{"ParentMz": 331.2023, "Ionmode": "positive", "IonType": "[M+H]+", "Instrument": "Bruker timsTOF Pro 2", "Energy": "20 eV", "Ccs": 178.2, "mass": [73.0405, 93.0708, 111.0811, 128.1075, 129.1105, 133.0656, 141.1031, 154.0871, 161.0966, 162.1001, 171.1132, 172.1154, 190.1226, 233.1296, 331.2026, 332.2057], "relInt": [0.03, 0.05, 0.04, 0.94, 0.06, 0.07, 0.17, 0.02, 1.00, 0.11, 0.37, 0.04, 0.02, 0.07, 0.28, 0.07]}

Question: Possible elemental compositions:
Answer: C11H28ClFN6O2 (+1.2 ppm), C19H26N2O3 (+2.1 ppm), C17H31O4P (-2.9 ppm), C16H27F5O (-9.6 ppm); 25 CHNOPSFCl formulas within 10 ppm
Question: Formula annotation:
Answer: C19H26N2O3
Question: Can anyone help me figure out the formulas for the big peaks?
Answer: 171.1132 C8H15N2O2+; 161.0966 C11H13O+; 141.1031 C7H13N2O+; 133.0656 C9H9O+; 128.1075 C7H14NO+
Question: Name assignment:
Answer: rac-1-{[(2R,3R)-2-ethenyloxolan-3-yl]methyl}-3-[1-(3-methoxyphenyl)cyclobutyl]urea
Question: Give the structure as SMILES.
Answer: O(C)c1cccc(C2(NC(=O)NCC3CCOC3C=C)CCC2)c1
